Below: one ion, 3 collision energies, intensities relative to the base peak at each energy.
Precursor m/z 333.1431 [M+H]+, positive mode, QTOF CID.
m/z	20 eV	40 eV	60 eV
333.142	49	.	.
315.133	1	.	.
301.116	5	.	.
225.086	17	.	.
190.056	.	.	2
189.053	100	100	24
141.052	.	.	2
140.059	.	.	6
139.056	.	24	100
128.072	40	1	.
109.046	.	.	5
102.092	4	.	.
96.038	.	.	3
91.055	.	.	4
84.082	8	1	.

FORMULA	C15H19F3N2O3
SMILES	CCC1(O)CN(C(=O)NC(c2ccc(OC)cc2)C(F)(F)F)C1
